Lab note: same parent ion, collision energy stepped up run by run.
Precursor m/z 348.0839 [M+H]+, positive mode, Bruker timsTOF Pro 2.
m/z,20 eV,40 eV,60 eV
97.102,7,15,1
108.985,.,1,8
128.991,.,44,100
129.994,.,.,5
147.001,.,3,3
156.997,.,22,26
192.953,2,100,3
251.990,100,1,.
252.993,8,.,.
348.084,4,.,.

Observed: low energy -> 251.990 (C8H8ClFNO3S+) base peak; high energy -> 128.991 (C6H3ClF+) base peak.
What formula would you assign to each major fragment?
251.990 C8H8ClFNO3S+; 192.953 C6H3ClFO2S+; 156.997 C6H5O3S+; 128.991 C6H3ClF+; 97.102 C7H13+
Q: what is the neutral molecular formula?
C15H19ClFNO3S
What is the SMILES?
O=C(CS(=O)(=O)c1ccc(F)c(Cl)c1)NC1CCCCCC1
Structure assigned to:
2-(3-chloro-4-fluorobenzenesulfonyl)-N-cycloheptylacetamide
